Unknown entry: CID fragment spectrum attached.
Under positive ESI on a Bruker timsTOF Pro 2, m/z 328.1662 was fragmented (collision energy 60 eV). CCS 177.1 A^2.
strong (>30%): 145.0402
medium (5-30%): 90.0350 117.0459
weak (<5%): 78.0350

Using [M+H]+, the arithmetic 328.1662 - 1.0073 gives 327.1589 Da for M.
10 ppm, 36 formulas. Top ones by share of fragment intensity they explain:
C11H21N9OS -0.2 ppm, 100%
C15H22FN3O4 -1.6 ppm, 100%
C18H21N3O3 +1.9 ppm, 100%
C16H26NO4P -3.1 ppm, 100%
C16H18FN7 -5.6 ppm, 100%
Explained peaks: C18H21N3O3 ties C16H18FN7. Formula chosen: C18H21N3O3 (+1.9 ppm, RDBE 10).
Product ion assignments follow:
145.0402 C8H5N2O+, loss of C10H17NO2
117.0459 C7H5N2+, loss of C11H17NO3
90.0350 C6H4N+, loss of C12H18N2O3
Record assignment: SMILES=COC(=O)C12CCCCC1CN(C(=O)c1cnn3ccccc13)C2; formula=C18H21N3O3
